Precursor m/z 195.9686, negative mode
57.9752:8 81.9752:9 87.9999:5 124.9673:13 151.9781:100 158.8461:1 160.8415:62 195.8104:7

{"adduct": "[M-H]-", "candidate_formulas": "C4H5Cl2N3O2 (0.0 ppm), C5H2F3NO2S (+0.2 ppm)", "formula": "C5H2F3NO2S", "fragments": "151.9781 C4HF3NS-, 81.9752 C3NS-", "instrument": "Orbitrap ID-X", "collision_energy": "NCE 30"}
